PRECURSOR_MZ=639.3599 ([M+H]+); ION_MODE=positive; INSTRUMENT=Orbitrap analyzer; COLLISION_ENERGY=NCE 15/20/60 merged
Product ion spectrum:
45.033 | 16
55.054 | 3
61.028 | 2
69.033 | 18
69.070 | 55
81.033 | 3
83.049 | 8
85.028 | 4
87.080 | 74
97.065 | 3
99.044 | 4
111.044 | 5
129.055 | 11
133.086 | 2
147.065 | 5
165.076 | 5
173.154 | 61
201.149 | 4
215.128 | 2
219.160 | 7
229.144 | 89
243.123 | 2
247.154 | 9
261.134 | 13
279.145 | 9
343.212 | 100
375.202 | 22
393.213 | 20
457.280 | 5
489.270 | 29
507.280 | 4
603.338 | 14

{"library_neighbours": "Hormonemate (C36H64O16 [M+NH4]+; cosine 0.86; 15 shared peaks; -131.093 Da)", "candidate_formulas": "C30H54O14 (+2.0 ppm), C26H50ClF2N10O2P (+2.2 ppm), C26H54Cl2F2N6O5 (+4.0 ppm), C27H55ClF4N6S2 (-4.4 ppm); 226 CHNOPSFCl formulas within 5 ppm", "formula": "C30H54O14", "precursor_ion": "C30H55O14+", "smiles": "CCC(C)C(O)C(=O)OC(C(=O)OC(C(=O)OC(C(=O)OCC(O)C(O)C(O)C(O)CO)C(C)CC)C(C)CC)C(C)CC"}
